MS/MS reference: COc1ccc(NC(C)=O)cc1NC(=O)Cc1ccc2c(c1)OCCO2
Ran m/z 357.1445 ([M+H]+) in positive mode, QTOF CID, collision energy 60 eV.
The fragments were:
# m/z, Relative intensity
77.0387, 0.38
80.0497, 0.08
91.0545, 0.12
93.0703, 0.09
95.0493, 0.03
96.0682, 0.02
103.0548, 0.07
105.0340, 0.18
107.0606, 0.33
108.0446, 0.11
108.0686, 0.46
121.0651, 0.20
122.0622, 0.10
123.0447, 0.50
124.0637, 0.42
131.0496, 0.09
139.0872, 0.22
140.0708, 0.03
149.0606, 1.00
166.0747, 0.06
CCS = 183.9
